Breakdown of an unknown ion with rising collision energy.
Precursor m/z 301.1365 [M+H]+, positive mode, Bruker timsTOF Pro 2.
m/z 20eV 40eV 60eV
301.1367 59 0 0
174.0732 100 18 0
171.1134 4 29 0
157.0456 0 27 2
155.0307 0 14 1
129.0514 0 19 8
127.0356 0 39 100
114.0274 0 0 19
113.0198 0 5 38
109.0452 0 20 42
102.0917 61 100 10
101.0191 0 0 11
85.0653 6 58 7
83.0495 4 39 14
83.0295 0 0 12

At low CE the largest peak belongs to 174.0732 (C8H10F2NO+); by high CE, 127.0356 (C7H5F2+) is largest.
1. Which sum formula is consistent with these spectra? C14H18F2N2O3
2. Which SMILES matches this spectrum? O=C(NCCOc1ccc(F)c(F)c1)NCC1CCOC1
3. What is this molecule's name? 1-[2-(3,4-difluorophenoxy)ethyl]-3-[(oxolan-3-yl)methyl]urea
